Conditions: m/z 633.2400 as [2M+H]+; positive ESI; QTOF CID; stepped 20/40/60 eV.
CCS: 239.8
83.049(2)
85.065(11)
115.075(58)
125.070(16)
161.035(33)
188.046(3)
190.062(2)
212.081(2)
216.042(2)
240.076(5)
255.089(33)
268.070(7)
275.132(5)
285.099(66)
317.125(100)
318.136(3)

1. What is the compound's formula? C15H16N4O4
2. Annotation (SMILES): COC1(c2noc(-c3cccc4[nH]c(=O)[nH]c34)n2)CCOCC1
3. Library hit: 4-[3-(4-methoxyoxan-4-yl)-1,2,4-oxadiazol-5-yl]-2,3-dihydro-1H-1,3-benzodiazol-2-one
